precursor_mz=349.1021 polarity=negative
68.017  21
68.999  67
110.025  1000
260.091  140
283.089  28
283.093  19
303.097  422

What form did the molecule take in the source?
[M+HCOO]-
Molecular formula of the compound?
C13H15F3N2O3
Which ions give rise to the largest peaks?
303.097 C13H14F3N2O3-, 260.091 C12H13F3NO2-, 110.025 C5H4NO2-
Neutral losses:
CH2O2 (formic acid from the adduct) to 303.097
Can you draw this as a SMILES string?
NC(=O)c1cc(C(=O)NC2CCCC(C(F)(F)F)C2)co1
MS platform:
Bruker timsTOF Pro 2
Which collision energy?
40 eV
Collision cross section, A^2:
175.3
